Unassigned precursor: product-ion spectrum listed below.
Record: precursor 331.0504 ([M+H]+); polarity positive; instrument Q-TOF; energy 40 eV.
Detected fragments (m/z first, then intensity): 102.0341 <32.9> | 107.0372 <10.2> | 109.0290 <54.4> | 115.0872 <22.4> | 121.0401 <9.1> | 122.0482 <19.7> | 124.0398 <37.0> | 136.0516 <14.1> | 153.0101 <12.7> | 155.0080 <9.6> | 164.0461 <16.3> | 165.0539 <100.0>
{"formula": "C14H10N4O4S", "smiles": "Cc1occc1-c1nnc(NS(=O)(=O)c2cccc(C#N)c2)o1"}
